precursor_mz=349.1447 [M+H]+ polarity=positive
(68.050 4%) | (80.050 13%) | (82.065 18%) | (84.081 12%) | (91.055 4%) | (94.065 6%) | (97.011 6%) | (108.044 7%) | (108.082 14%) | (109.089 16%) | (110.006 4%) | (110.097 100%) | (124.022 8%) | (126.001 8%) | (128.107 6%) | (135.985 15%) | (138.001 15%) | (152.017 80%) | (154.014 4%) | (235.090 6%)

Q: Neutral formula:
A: C15H20N6O2S
Q: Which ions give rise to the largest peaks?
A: 152.017 C7H6NOS+, 138.001 C6H4NOS+, 135.985 C6H2NOS+, 110.097 C7H12N+, 109.089 C7H11N+, 108.082 C7H10N+, 82.065 C5H8N+, 80.050 C5H6N+
Q: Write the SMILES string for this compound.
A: n1cncn1CC1CCCN1C(C)C(=O)Nc1sccc1C(N)=O
Q: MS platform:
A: Bruker timsTOF Pro 2
Q: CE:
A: 60 eV
Q: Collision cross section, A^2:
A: 182.2
